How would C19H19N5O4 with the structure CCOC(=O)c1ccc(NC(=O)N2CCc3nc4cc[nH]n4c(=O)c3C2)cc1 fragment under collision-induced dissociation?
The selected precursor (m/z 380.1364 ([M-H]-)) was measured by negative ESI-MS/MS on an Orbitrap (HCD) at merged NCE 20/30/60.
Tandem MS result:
above 30% of base peak	189.0780 [C9H9N4O-]
5-30%	380.1349 [C19H18N5O4-], 160.0517 [C8H6N3O-], 151.0876
below 5%	147.0439 [C7H5N3O-], 164.0717 [C9H10NO2-], 133.0772 [C8H9N2-]
